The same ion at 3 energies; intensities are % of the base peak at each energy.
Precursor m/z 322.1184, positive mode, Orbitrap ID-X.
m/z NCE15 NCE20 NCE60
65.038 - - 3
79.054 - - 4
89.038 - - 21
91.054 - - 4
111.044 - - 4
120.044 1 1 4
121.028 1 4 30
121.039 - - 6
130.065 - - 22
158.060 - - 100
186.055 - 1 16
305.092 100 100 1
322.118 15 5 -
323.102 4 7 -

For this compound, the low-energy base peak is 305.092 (C18H13N2O3+) and the high-energy base peak is 158.060 (C10H8NO+).
ADDUCT: [M+H]+
FORMULA: C18H15N3O3
SMILES: Cn1c(=O)cc(C(=O)Nc2ccc(C(N)=O)cc2)c2ccccc21
